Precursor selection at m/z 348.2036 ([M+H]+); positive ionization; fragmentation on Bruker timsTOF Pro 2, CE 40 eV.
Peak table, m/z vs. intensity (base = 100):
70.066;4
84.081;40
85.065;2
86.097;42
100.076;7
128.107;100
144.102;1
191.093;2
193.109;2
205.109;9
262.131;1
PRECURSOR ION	C17H26N5O3+
FORMULA	C17H25N5O3
SMILES	Cc1nc(C#N)c(N2CCN(C(=O)CN3CCCOC(C)C3)CC2)o1
